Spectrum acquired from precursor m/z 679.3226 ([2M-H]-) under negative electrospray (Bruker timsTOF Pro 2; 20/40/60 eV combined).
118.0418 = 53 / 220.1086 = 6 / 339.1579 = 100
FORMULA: C17H20N6O2
FRAGMENTS: 339.1579 C17H19N6O2-; 220.1086 C11H14N3O2-; 118.0418 C6H4N3-
SMILES: CC1Cc2c(C(=O)NCCn3nnc4ccccc43)n[nH]c2C(C)O1
